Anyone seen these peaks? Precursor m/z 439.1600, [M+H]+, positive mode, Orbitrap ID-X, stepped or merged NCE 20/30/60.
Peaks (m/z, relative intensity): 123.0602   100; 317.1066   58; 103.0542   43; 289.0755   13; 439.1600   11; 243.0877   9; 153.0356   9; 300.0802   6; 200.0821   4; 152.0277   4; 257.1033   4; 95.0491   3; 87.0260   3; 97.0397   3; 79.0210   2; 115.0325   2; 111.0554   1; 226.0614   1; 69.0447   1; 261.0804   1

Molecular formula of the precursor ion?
C23H24FN4O2S+
What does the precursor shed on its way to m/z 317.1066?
C8H7F
Which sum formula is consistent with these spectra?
C23H23FN4O2S
Likely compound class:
Benzenoids > Benzene and substituted derivatives > Benzoic acids and derivatives
Any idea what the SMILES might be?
c1(C(C)NC(=O)c2ccc(Oc3nccnc3N3CCSCC3)cc2)ccc(F)cc1
